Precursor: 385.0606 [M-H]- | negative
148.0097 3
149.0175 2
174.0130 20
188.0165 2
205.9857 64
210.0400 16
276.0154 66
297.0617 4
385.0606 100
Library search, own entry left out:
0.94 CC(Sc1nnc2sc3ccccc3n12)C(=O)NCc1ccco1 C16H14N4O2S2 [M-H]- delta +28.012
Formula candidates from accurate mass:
C17H20ClO6P (-1.9 ppm), C18H15FN4OS2 (+1.9 ppm), C8H19ClF3N6O2PS (+2.7 ppm), C8H16F5N6O2PS (-8.9 ppm); 202 CHNOPSFCl formulas within 10 ppm
Proposed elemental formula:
C18H15FN4OS2
Structure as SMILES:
c1cc(F)ccc1CNC(=O)C(C)Sc1nnc2sc3ccccc3n12
Instrument:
Bruker timsTOF Pro 2
Energy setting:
20 eV
Collision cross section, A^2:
192.1
